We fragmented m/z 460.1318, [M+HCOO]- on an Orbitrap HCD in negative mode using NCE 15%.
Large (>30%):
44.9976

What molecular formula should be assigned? C18H26ClN3O4S
What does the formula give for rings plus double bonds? 7
Compound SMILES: CS(=O)(=O)N1CCC(C(=O)N2CCC(COc3ccncc3Cl)CC2)CC1
